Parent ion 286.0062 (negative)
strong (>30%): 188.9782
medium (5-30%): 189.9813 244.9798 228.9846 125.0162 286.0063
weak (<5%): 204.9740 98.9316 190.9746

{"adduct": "[M-H]-", "neutral_mass": "287.0131", "formula": "C10H10ClN3O3S", "fragments": "188.9782 C7H6ClO2S-, 125.0162 C7H6Cl-", "groups": "sulfonamide, benzene ring, aryl chloride", "smiles": "Cc1ccc(Cl)c(S(=O)(=O)Nc2nonc2C)c1", "instrument": "Bruker timsTOF Pro 2", "collision_energy": "20/40/60 eV combined", "ccs": "157.7"}
